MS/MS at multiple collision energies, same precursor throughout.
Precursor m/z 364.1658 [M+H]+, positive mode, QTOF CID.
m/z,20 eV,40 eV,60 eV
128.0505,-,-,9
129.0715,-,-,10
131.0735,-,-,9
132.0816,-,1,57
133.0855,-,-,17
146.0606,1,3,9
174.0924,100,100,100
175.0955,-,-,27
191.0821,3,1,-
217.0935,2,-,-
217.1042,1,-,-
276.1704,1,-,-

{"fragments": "174.0924 C11H12NO+, 132.0816 C9H10N+", "formula": "C21H21N3O3", "smiles": "CC(NC(=O)C1CC(=O)Nc2ccccc21)c1ccc2c(c1)CCC(=O)N2"}
